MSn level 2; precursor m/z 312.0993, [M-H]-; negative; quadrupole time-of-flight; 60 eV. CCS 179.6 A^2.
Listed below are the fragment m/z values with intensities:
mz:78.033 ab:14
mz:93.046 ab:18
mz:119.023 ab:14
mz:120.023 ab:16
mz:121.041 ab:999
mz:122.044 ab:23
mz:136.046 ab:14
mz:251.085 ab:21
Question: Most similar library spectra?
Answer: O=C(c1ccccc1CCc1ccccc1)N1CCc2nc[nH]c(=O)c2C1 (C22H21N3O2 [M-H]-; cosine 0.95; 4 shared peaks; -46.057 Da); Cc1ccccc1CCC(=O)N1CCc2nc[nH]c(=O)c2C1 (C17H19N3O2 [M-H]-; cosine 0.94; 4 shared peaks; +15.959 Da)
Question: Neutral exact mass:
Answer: 313.1063
Question: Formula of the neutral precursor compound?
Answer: C16H15N3O4
Question: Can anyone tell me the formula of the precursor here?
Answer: C16H14N3O4-
Question: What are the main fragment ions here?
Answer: 121.041 C6H5N2O-
Question: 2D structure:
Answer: COC(=O)c1ccc(C(=O)N2CCc3nc[nH]c(=O)c3C2)cc1
